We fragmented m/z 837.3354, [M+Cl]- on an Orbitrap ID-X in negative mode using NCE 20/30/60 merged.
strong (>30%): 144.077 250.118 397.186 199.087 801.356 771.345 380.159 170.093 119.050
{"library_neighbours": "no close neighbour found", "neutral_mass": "802.3650", "formula": "C40H50N8O10", "class": "Carboxylic acids and derivatives / Amino acids, peptides, and analogues", "smiles": "c1cccc(CC(NC(=O)C(C)NC(=O)C(N)Cc2ccc(O)cc2)C(=O)NCC(=O)NC(Cc2ccc(O)cc2)C(=O)N2CCCC2C(=O)NC(CO)C(N)=O)c1", "name": "Dermorphin"}
